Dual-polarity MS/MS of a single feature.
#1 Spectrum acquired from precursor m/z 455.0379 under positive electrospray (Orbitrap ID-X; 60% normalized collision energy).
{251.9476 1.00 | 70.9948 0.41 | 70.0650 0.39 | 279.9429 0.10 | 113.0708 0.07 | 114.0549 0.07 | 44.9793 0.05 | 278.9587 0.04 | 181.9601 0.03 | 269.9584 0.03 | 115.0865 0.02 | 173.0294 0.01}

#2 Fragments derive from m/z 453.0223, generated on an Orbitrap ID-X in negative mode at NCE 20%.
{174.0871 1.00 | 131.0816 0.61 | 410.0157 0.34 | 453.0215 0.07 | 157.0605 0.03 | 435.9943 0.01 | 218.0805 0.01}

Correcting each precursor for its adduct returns 454.0306 from 455.0379 as [M+H]+; 454.0296 from 453.0223 as [M-H]-.
formula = C17H19BrN4O4S
fragments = from the [M-H]- precursor, 410.0157 C16H17BrN3O3S-; 174.0871 C6H12N3O3-; 157.0605 C6H9N2O3-; 131.0816 C5H11N2O2-
smiles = NC(=O)NCCCC(NC(=O)Cc1csc(-c2cccc(Br)c2)n1)C(=O)O
